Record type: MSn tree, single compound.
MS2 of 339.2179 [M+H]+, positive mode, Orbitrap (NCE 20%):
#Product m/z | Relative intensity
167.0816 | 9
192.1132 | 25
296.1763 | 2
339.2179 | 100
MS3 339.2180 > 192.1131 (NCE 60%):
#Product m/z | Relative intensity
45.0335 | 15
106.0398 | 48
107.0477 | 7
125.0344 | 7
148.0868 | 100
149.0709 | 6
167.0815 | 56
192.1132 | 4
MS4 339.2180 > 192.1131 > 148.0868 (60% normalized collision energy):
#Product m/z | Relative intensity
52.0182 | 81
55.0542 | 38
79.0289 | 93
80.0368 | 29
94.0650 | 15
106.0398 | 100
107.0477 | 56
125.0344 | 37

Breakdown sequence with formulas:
C20H27N4O+ -(C10H13N)-> C10H14N3O+ -(C2H4O)-> C8H10N3+
Question: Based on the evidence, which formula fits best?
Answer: C20H26N4O
Question: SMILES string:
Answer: Cc1cccc(N2CCN(C(=O)c3cn4c(n3)CCCC4)CC2)c1C
Question: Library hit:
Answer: 1-(2,3-DIMETHYLPHENYL)-4-{5H,6H,7H,8H-IMIDAZO[1,2-A]PYRIDINE-2-CARBONYL}PIPERAZINE
